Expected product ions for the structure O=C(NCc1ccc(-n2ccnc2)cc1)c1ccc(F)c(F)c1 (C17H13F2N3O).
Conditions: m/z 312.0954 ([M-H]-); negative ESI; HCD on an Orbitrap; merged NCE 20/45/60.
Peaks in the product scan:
m/z,RelativeIntensity
312.095,1.00
113.020,0.37
93.014,0.09
143.061,0.07
198.067,0.07
41.998,0.03
